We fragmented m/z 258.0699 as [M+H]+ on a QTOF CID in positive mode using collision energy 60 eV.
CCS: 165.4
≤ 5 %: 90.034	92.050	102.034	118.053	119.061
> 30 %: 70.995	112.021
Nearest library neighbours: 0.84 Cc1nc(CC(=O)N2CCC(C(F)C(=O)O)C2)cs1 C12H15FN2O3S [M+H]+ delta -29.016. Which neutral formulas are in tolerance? C8H14F2NO4P (-0.9 ppm), C13H11N3OS (+1.3 ppm), C10H12FN3O2S (-3.1 ppm), C8H11F4N3S (+6.4 ppm), C5H7F4N7O (-8.5 ppm); 25 CHNOPSFCl formulas within 10 ppm. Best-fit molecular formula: C13H11N3OS. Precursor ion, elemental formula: C13H12N3OS+. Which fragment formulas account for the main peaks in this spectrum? 119.061 C7H7N2+, 112.021 C5H6NS+, 102.034 C7H4N+, 92.050 C6H6N+. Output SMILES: Cc1nc(CC(=O)Nc2ccc(C#N)cc2)cs1. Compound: N-(4-cyanophenyl)-2-(2-methyl-1,3-thiazol-4-yl)acetamide.
